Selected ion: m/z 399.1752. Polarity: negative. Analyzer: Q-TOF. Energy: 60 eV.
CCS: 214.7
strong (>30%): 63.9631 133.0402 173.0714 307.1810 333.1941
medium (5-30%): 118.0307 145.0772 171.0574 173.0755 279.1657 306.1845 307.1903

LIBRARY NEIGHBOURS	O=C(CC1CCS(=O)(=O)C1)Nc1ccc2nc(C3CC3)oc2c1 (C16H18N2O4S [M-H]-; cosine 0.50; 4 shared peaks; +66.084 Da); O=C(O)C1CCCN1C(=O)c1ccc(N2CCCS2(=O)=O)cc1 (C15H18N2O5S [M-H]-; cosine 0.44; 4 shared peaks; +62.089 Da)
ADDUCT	[M-H]-
NEUTRAL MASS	400.1821
CANDIDATE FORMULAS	C22H28N2O3S (+1.0 ppm), C19H35ClF2S2 (-3.0 ppm), C15H28F3N4O3P (-6.6 ppm), C19H32N2O3S2 (-7.4 ppm), C14H29FN4O6S (+8.2 ppm); 106 CHNOPSFCl formulas within 10 ppm
FORMULA	C22H28N2O3S
SMILES	CC(C)c1ccc(C(=O)Nc2ccc(N3CCCS3(=O)=O)cc2)c(C(C)C)c1
